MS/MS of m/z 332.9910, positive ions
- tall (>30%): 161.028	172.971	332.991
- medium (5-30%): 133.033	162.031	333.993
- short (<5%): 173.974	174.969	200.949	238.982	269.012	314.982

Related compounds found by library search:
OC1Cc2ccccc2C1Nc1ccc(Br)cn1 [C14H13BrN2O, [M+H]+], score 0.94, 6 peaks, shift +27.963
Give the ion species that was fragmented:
[M+H]+
Neutral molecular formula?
C11H13BrN2O3S
Which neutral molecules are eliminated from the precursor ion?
H2O (water) to 314.982
Structural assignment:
S1(=O)(=O)CCC(CC(=O)Nc2ccc(Br)cn2)C1
Which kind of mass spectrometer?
Bruker timsTOF Pro 2
CE:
20 eV
Collision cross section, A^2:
164.0
